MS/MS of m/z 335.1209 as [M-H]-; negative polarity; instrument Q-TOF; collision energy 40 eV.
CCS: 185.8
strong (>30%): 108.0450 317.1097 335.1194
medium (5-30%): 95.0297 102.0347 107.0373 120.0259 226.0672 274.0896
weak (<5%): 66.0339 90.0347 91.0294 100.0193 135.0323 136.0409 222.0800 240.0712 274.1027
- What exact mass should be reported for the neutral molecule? 336.1274
- formula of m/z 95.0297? C6H4F-
- Neutral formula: C20H17FN2O2
- Structure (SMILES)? Cc1ccc(C(=O)NC(c2ccccc2)c2ccc(F)cc2)c(=O)[nH]1
